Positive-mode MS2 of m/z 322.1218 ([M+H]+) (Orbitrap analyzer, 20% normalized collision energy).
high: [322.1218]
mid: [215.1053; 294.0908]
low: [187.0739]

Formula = C15H19N3O3S
Precursor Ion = C15H20N3O3S+
Fragments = 294.0908 C13H16N3O3S+, 215.1053 C12H13N3O+
Groups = aniline nitrogen, sulfonamide, benzene ring
Smiles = c1cc(-c2cccc(NS(=O)(=O)CCC)c2)nnc1OCC
